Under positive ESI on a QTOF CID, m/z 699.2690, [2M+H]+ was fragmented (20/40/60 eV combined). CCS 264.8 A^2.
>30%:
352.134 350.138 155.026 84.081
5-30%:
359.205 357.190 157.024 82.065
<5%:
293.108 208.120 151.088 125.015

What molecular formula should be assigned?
C16H20ClN5O2
RDBE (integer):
9
Assigned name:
N-[(4-chloro-2-methoxyphenyl)methyl]-1-(piperidin-4-yl)-1H-1,2,3-triazole-4-carboxamide
SMILES:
COc1cc(Cl)ccc1CNC(=O)c1cn(C2CCNCC2)nn1
